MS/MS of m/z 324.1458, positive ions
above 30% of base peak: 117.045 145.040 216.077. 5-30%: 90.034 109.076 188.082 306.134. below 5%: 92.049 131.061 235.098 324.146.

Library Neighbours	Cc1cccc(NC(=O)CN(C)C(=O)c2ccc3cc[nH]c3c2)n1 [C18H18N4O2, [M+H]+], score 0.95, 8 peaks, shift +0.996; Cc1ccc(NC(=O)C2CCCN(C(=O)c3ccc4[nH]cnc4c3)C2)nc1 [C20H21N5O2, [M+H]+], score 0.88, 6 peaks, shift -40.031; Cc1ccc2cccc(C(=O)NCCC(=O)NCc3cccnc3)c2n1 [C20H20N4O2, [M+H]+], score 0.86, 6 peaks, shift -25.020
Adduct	[M+H]+
Formula	C17H17N5O2
Fragments	216.077 C11H10N3O2+, 145.040 C8H5N2O+, 117.045 C7H5N2+
Smiles	Cc1ccc(NC(=O)CN(C)C(=O)c2ccc3[nH]cnc3c2)nc1
Instrument	Bruker timsTOF Pro 2
Collision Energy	20/40/60 eV combined
Ccs	181.3
